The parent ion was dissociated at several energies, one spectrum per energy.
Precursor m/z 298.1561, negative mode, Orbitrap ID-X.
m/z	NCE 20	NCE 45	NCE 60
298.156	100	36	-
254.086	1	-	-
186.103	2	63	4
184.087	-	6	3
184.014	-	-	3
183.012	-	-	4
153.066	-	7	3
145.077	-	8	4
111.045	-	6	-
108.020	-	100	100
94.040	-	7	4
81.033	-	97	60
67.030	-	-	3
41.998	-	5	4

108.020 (C4H2N3O-) becomes the base peak at high energy, while 298.156 (C17H20N3O2-) holds that role at low energy.
- Which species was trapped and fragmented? [M-H]-
- Best-fit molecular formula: C17H21N3O2
- Elucidated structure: Cc1cccc(Cn2nccc2NC(=O)C2CCOCC2)c1
